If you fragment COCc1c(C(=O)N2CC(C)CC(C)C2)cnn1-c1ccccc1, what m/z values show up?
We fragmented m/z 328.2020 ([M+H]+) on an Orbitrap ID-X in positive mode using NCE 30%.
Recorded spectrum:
STRONG, >30%: [185.0708 296.1759]
MEDIUM, 5-30%: [111.1041 173.0708 183.0552 190.0973]
WEAK, <5%: [69.0697 110.0966 111.1167 166.1339 189.0656]
